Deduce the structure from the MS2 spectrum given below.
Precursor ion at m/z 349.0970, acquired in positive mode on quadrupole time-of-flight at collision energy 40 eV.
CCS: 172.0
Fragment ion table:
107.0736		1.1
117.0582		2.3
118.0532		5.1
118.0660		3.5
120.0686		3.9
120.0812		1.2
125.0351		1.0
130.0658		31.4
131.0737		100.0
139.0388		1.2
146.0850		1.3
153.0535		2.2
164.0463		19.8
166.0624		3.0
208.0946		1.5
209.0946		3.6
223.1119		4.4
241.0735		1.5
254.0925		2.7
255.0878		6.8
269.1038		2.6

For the [M+H]+ case the neutral comes to 349.0970 - 1.0073 = 348.0897 Da.
Mass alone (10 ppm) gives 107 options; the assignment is C15H16N4O4S, error +1.4 ppm, RDBE 10.
Fragment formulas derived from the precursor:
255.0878 C13H11N4O2+, loss of C2H6O2S
223.1119 C14H13N3+, loss of CH4NO4S
164.0463 C7H6N3O2+, loss of C8H11NO2S
131.0737 C9H9N+, loss of C6H8N3O4S
130.0658 C9H8N+, loss of C6H9N3O4S
120.0686 C7H8N2+, loss of C8H9N2O4S
118.0532 C7H6N2+, loss of C8H11N2O4S
Fragment-to-structure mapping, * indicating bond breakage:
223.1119 *c1ccc(N2CCN(*)c3ccccc3C2)nc1
The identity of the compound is CS(=O)(=O)N1CCN(c2ccc([N+](=O)[O-])cn2)Cc2ccccc21, formula C15H16N4O4S.
